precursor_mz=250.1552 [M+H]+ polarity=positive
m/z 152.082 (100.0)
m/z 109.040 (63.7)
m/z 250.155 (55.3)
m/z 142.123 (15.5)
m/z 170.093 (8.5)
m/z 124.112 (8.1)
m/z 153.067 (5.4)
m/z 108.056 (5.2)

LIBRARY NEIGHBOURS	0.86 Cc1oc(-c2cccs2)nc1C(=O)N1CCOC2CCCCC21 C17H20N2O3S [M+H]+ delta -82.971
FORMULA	C13H19N3O2
FRAGMENTS	152.082 C7H10N3O+; 142.123 C8H16NO+; 109.040 C5H5N2O+
RDBE	6
SMILES	Cc1cc(C(=O)N2CCOC3CCCCC32)[nH]n1
NAME	4-(3-methyl-1H-pyrazole-5-carbonyl)-octahydro-2H-1,4-benzoxazine
INSTRUMENT	Bruker timsTOF Pro 2
COLLISION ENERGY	20 eV
CCS	155.9
